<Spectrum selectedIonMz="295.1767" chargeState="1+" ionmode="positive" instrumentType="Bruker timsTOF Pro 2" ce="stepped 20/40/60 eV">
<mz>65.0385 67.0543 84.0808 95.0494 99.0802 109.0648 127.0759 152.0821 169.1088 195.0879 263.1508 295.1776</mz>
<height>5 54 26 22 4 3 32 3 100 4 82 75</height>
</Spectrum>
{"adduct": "[M+H]+", "formula": "C14H22N4O3", "smiles": "C1(C(=O)N2CCC(n3cn[nH]c3=O)CC2)CCC(OC)C1"}
